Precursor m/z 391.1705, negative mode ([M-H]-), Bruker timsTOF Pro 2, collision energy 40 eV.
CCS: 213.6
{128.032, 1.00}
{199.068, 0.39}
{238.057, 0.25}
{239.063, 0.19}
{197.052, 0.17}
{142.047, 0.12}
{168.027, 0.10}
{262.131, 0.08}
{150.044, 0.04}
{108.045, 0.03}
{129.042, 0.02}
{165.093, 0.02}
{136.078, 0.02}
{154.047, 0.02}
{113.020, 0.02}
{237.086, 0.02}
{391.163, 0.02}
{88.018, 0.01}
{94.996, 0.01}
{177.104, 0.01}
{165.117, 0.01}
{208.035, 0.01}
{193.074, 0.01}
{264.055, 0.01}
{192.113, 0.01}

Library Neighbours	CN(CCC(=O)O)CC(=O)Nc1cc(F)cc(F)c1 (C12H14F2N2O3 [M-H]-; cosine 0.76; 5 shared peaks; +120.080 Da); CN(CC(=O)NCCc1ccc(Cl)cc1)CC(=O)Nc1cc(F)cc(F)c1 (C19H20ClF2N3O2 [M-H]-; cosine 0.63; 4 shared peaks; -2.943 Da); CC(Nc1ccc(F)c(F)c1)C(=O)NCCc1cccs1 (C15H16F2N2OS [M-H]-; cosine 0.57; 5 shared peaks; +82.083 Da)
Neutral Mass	392.1772
Candidate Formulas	C18H22F2N6O2 (+1.4 ppm), C18H30FO6P (+3.5 ppm), C13H22F6N6O (+4.7 ppm); 103 CHNOPSFCl formulas within 10 ppm
Formula	C18H22F2N6O2
Precursor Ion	C18H21F2N6O2-
Fragments	262.131 C12H16N5O2-; 168.027 C8H4F2NO-; 142.047 C7H6F2N-; 128.032 C6H4F2N-
Smiles	Cc1c(C(=O)N(C)CC(=O)Nc2cc(F)cc(F)c2)nnn1C1CCNCC1
